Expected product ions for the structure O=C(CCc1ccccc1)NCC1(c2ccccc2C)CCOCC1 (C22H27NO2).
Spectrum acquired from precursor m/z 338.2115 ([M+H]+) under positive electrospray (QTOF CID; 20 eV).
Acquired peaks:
peak 96.0815 I=2.3 <C6H10N+>
peak 97.0657 I=7.6 <C6H9O+>
peak 105.0707 I=20.2 <C8H9+>
peak 114.0921 I=9.3 <C6H12NO+>
peak 133.0656 I=12.8 <C9H9O+>
peak 143.0864 I=28.1 <C11H11+>
peak 145.1019 I=6.5 <C11H13+>
peak 150.0921 I=35.8 <C9H12NO+>
peak 159.1173 I=3.2 <C12H15+>
peak 171.1178 I=26.5 <C13H15+>
peak 189.1282 I=7.2 <C13H17O+>
peak 206.1551 I=29.6 <C13H20NO+>
peak 216.1390 I=7.6 <C14H18NO+>
peak 246.1501 I=24.5 <C15H20NO2+>
peak 338.2123 I=100.0 <C22H28NO2+>
CCS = 179.9
